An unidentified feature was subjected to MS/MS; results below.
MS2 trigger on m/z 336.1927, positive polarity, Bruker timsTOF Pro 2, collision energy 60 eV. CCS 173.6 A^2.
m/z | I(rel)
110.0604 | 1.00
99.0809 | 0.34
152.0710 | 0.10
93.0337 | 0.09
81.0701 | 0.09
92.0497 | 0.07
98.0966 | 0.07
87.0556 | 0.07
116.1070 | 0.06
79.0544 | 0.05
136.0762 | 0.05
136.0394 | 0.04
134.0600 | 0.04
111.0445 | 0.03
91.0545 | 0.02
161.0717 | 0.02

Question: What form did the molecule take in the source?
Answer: [M+H]+
Question: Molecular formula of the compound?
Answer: C17H25N3O4
Question: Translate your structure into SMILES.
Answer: CC(=O)Nc1cccc(OCCNC(=O)NC(C)C2CCCO2)c1
Question: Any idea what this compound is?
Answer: N-{3-[2-({[1-(oxolan-2-yl)ethyl]carbamoyl}amino)ethoxy]phenyl}acetamide
